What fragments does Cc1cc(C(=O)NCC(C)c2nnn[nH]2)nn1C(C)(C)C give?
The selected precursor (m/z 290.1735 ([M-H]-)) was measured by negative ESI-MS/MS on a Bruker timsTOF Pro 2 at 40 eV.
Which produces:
65.0145	21
80.0508	874
81.0463	999 C4H5N2-
121.0775	819 C7H9N2-
124.0518	605 C5H6N3O-
126.0778	40 C4H8N5-
137.1089	279 C8H13N2-
178.0994	29 C9H12N3O-
191.0949	56
234.1121	136 C9H12N7O-
